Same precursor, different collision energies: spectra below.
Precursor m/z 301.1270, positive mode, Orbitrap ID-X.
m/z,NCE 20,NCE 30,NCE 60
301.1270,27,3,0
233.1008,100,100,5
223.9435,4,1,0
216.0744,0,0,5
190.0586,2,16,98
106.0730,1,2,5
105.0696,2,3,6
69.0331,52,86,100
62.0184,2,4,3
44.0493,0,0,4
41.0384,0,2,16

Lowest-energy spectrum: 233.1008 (C9H12F3N4+) on top. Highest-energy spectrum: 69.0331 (C4H5O+) on top.
adduct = [M+H]+
fragments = 233.1008 C9H12F3N4+; 190.0586 C7H7F3N3+; 69.0331 C4H5O+; 41.0384 C3H5+
formula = C13H15F3N4O
smiles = O=C(C1CC1)N1CCN(c2nccc(C(F)(F)F)n2)CC1
